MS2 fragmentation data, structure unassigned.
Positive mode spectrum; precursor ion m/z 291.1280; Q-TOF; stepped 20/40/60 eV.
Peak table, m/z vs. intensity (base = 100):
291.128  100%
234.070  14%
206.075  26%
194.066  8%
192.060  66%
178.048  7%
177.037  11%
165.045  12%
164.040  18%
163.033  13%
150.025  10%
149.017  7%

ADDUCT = [M+H]+
FORMULA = C14H18N4OS
SMILES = CCc1cc2c(N(C)CC(=O)NC3CC3)ncnc2s1
